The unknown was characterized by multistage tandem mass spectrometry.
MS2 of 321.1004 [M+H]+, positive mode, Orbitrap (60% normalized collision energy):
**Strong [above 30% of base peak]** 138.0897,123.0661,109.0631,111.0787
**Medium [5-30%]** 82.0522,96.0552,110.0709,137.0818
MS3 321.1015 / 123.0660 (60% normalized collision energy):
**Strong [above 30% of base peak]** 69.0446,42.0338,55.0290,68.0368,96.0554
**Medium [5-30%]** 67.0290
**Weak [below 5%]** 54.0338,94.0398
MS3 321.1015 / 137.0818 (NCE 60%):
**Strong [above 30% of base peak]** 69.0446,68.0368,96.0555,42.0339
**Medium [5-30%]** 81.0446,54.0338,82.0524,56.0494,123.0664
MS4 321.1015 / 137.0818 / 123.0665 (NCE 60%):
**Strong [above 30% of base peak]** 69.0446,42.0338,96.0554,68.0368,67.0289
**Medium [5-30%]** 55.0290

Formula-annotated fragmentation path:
C14H17N4O3S+, minus C9H10O3S gives C5H7N4+
C14H17N4O3S+, minus C8H8O3S gives C6H9N4+, minus CH2 gives C5H7N4+
Which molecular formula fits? C14H16N4O3S. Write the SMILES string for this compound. CN(C)c1ncc(NS(=O)(=O)c2ccc3c(c2)CCO3)cn1.
